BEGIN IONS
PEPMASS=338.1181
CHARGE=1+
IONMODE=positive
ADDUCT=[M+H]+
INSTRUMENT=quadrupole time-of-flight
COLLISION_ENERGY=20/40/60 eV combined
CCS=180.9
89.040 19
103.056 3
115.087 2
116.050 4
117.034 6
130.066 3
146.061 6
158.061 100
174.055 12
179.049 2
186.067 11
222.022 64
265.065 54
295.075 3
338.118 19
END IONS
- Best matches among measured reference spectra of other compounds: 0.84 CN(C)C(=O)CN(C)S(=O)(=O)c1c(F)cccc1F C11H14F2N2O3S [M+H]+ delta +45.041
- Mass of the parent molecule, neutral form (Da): 337.1096
- Neutral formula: C15H19N3O4S
- Proposed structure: Cc1nc(-c2ccc(S(=O)(=O)N(C)CC(=O)N(C)C)cc2)co1
